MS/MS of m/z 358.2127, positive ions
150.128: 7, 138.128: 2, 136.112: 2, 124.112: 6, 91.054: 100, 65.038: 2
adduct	[M+H]+
candidate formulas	C20H27N3O3 (+0.5 ppm), C13H27N9OS (-1.4 ppm), C12H31N5O5S (+2.3 ppm); 21 CHNOPSFCl formulas within 5 ppm
formula	C20H27N3O3
precursor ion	C20H28N3O3+
fragments	150.128 C10H16N+; 124.112 C8H14N+; 91.054 C7H7+
diagnostic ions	91.054 = benzyl/tropylium
smiles	O=C(NCC(=O)N1CC(N2CC3CCCC3C2)C1)OCc1ccccc1
instrument	Orbitrap ID-X
collision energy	NCE 60%
